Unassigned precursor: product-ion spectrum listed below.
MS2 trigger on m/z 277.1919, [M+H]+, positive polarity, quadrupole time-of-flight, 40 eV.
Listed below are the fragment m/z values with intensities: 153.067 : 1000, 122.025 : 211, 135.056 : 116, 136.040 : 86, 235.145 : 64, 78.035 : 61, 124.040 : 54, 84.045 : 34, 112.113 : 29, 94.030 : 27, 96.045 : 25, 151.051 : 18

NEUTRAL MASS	276.1838
PRECURSOR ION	C16H25N2O2+
FORMULA	C16H24N2O2
SMILES	CC(C)Oc1ccc(C(=O)N(C)C(C)C2(C)CC2)cn1
NAME	N-methyl-N-[1-(1-methylcyclopropyl)ethyl]-6-(propan-2-yloxy)pyridine-3-carboxamide
